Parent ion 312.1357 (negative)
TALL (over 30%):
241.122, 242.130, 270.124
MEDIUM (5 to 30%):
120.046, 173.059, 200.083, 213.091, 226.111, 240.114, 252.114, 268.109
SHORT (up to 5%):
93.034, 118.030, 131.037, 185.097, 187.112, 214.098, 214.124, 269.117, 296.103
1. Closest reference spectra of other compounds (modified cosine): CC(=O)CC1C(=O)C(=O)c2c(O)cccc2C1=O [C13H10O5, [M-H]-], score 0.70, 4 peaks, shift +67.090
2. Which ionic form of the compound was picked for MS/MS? [M-H]-
3. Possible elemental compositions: C17H19N3O3 (+1.1 ppm), C16H24ClNO3 (-4.8 ppm), C9H24ClN7OS (-7.0 ppm), C12H25F2N3S2 (-9.0 ppm); 35 CHNOPSFCl formulas within 10 ppm
4. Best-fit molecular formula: C17H19N3O3
5. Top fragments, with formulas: 270.124 C15H16N3O2-, 242.130 C14H16N3O-, 200.083 C11H10N3O-
6. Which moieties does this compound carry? amide; benzene ring; pyrazole
7. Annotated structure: CC(=O)Nc1[nH]nc(C2CCCC2)c1-c1ccc2c(c1)OCO2
8. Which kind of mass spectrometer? Bruker timsTOF Pro 2
9. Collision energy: 40 eV
10. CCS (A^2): 179.6
